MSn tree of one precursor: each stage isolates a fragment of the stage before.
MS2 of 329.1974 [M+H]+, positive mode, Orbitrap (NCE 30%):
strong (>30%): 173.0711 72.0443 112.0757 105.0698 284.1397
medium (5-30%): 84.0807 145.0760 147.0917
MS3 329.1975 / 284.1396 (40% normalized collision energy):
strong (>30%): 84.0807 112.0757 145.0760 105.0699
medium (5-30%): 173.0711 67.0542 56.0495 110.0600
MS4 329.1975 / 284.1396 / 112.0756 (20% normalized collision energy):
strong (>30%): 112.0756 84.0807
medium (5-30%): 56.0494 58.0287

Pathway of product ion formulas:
C18H25N4O2+, minus C2H7N gives C16H18N3O2+, minus C10H8N2O gives C6H10NO+
Determine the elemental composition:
C18H24N4O2
Elucidated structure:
Cc1ccccc1Cc1noc(C2CCN(C(=O)N(C)C)CC2)n1
Compound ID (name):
N,N-dimethyl-4-{3-[(2-methylphenyl)methyl]-1,2,4-oxadiazol-5-yl}piperidine-1-carboxamide
